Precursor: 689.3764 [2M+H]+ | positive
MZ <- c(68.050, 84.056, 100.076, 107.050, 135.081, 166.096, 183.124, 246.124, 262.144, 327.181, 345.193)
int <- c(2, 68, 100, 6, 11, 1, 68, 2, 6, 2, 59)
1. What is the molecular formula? C18H24N4O3
2. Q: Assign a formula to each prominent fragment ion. 183.124 C8H15N4O+, 100.076 C5H10NO+, 84.056 C3H6N3+
3. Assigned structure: COC1CC(c2nncn2C)N(C(=O)Cc2ccc(OCC)cc2)C1
4. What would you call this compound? 2-(4-ethoxyphenyl)-1-[(2S,4R)-4-methoxy-2-(4-methyl-4H-1,2,4-triazol-3-yl)pyrrolidin-1-yl]ethan-1-one
5. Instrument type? Bruker timsTOF Pro 2
6. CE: 60 eV
7. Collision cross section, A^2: 250.5
